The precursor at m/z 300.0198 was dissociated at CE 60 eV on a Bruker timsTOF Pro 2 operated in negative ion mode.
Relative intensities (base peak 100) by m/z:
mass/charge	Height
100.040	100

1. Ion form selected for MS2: [M-H]-
2. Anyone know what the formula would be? C13H13Cl2NO3
3. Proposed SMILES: O=C(O)C1(NC(=O)CCc2cccc(Cl)c2Cl)CC1
